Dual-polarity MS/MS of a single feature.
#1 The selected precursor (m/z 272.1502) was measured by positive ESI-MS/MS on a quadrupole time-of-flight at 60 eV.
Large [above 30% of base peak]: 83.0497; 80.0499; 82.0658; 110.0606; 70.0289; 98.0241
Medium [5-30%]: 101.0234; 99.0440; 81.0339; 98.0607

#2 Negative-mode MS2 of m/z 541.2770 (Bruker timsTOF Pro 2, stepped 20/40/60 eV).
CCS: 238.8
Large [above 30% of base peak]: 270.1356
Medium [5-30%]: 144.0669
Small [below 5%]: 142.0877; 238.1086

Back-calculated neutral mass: 271.1429 from 272.1502 as [M+H]+; 271.1421 from 541.2770 as [2M-H]-.
Composition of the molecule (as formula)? C13H21NO5. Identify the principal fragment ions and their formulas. from the [2M-H]- precursor, 270.1356 C13H20NO5-; 238.1086 C12H16NO4-; 144.0669 C6H10NO3-; 142.0877 C7H12NO2-. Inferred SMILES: C1CCC1(CC(=O)N1CCC(O)(C(=O)O)CC1)OC. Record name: 4-hydroxy-1-[2-(1-methoxycyclobutyl)acetyl]piperidine-4-carboxylic acid.
